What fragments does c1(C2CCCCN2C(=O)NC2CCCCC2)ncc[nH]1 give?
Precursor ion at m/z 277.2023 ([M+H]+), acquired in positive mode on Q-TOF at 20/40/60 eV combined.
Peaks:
<masses>69.046 84.082 135.093 152.119</masses>
<heights>0.14 0.76 0.04 1.00</heights>
CCS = 252.7
